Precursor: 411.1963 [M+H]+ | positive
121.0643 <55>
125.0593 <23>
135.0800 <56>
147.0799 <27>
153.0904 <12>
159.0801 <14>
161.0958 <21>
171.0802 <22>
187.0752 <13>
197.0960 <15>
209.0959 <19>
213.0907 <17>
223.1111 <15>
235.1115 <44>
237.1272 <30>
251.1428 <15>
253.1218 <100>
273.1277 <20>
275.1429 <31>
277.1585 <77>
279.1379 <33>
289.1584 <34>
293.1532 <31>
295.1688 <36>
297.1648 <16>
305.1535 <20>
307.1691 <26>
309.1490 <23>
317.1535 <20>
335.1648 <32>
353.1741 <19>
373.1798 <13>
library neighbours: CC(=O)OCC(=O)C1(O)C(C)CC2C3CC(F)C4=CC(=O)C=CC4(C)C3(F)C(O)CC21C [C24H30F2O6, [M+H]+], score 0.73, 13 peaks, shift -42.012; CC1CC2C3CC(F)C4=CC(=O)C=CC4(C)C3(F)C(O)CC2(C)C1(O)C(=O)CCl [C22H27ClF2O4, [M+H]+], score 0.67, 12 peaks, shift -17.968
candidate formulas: C28H26O3 (+2.0 ppm), C17H32Cl2F4N2 (+2.8 ppm), C22H28F2O5 (-3.6 ppm); 59 CHNOPSFCl formulas within 5 ppm
formula: C22H28F2O5
fragments: 353.1741 C22H25O4+, 335.1648 C19H24FO4+, 253.1218 C17H17O2+, 161.0958 C11H13O+, 147.0799 C10H11O+, 135.0800 C9H11O+, 125.0593 C7H9O2+, 121.0643 C8H9O+
rdbe: 8
class: Hydroxysteroids
smiles: CC1CC2C3CC(F)C4=CC(=O)C=CC4(C)C3(F)C(O)CC2(C)C1(O)C(=O)CO
instrument: Orbitrap ID-X
collision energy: NCE 20%
